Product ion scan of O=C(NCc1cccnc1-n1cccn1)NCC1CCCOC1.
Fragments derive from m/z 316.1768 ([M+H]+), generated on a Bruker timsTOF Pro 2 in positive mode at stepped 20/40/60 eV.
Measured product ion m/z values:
77.0389 0.02, 81.0703 0.02, 104.0498 0.07, 116.1074 0.18, 118.0529 0.07, 131.0607 0.47,
157.0638 0.04, 158.0719 1.00, 175.0983 0.15, 201.0777 0.44, 316.1774 0.08
CCS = 170.8
